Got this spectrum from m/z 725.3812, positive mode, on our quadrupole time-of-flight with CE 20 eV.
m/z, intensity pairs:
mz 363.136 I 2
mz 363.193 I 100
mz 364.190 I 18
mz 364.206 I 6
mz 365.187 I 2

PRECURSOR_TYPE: [2M+H]+. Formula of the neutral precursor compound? C20H22N6O. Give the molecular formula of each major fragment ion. 363.193 C20H23N6O+.
